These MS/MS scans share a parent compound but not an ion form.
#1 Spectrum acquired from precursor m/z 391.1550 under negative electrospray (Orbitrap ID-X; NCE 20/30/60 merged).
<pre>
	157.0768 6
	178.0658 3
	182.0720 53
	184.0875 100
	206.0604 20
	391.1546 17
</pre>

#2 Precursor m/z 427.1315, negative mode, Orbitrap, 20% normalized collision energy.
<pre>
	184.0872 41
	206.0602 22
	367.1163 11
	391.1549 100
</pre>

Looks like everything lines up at 392.1623 from 391.1550 as [M-H]-; 392.1621 from 427.1315 as [M+Cl]- neutral.
- Give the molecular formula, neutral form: C25H20N4O
- Annotate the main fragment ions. from the [M-H]- precursor, 206.0604 C14H8NO-; 184.0875 C11H10N3-; 182.0720 C11H8N3-; 157.0768 C10H9N2-
- Name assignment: TrkA-IN-1
- Compound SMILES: Cc1ncc(NC(=O)NC2c3ccccc3-c3ccccc32)c(-c2ccccc2)n1
